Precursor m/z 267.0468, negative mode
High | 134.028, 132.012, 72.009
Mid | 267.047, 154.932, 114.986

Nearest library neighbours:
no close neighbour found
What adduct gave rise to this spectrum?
[M-H]-
Which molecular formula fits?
C8H16N2O4S2
How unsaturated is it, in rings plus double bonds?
2
Tentative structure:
NC(CCSSCCC(N)C(=O)O)C(=O)O
Which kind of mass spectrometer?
Orbitrap ID-X
Energy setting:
15% (normalized)
